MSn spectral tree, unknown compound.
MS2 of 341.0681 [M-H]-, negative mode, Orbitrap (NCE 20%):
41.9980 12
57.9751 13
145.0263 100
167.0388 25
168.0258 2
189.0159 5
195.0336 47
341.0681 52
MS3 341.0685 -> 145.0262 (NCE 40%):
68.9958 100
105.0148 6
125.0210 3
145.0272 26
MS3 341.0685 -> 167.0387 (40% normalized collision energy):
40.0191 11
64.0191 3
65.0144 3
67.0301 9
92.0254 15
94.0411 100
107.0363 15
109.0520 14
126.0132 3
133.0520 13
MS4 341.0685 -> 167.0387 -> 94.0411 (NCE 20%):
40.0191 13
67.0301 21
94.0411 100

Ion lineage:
C14H12F3N4OS- -(C7H8N4OS)-> C7H4F3-
C14H12F3N4OS- -(C8H5F3O)-> C6H7N4S-
Question: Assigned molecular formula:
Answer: C14H13F3N4OS
Question: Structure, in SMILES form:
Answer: Cc1nnc(N2CC(NC(=O)c3ccccc3C(F)(F)F)C2)s1
